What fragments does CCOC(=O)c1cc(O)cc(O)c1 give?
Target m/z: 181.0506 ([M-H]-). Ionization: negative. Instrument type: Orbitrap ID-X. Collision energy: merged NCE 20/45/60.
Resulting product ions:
strong (>30%): 181.050
medium (5-30%): 41.003 65.039 67.018 108.021 109.029 153.019
weak (<5%): 111.008
